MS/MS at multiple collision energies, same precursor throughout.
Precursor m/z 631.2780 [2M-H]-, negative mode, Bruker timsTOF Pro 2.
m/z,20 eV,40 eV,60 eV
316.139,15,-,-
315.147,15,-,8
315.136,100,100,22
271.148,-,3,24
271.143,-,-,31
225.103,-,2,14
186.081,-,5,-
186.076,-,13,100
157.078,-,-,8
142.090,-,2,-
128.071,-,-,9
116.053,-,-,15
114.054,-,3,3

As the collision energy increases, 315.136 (C17H19N2O4-) gives way to 186.076 (C8H12NO4-) as the dominant ion.
{"formula": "C17H20N2O4", "smiles": "CCOC1CC1C(=O)NC(Cc1c[nH]c2ccccc12)C(=O)O"}
